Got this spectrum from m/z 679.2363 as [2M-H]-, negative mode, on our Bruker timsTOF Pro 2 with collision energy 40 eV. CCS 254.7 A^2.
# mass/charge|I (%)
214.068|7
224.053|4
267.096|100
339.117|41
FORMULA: C16H18F2N2O4
FRAGMENTS: 339.117 C16H17F2N2O4-; 224.053 C11H8F2NO2-
RDBE: 8
SMILES: CN1CC(C(=O)N(CCC(=O)O)Cc2ccc(F)c(F)c2)CC1=O
